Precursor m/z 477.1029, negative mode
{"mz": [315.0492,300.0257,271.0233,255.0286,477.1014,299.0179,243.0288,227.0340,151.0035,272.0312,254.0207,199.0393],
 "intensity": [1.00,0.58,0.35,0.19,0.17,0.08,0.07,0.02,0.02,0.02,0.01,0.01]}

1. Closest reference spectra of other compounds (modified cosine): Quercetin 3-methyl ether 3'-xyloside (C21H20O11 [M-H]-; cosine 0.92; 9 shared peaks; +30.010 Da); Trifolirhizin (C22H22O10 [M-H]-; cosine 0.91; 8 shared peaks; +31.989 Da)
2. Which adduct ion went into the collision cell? [M-H]-
3. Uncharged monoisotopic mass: 478.1111
4. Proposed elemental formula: C22H22O12
5. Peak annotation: 315.0492 C16H11O7-; 300.0257 C15H8O7-; 299.0179 C15H7O7-; 271.0233 C14H7O6-; 255.0286 C14H7O5-
6. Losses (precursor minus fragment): C6H10O5 (an anhydrohexose) to 315.0492
7. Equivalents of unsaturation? 12
8. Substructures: phenol, alcohol, methoxy, glycoside, benzene ring
9. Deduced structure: COc1c(-c2ccc(O)c(OC3OC(CO)C(O)C(O)C3O)c2)oc2cc(O)cc(O)c2c1=O
10. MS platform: Orbitrap ID-X
11. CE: NCE 20/30/60 merged
